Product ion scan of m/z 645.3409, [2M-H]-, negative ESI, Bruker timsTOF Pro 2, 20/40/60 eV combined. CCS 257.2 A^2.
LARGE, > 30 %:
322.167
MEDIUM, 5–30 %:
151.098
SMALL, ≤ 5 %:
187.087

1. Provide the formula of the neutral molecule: C18H21N5O
2. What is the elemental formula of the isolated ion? C36H41N10O2-
3. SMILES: Cc1ccc2[nH]c(C(=O)N3CCC(c4nnc[nH]4)CC3)cc2c1C
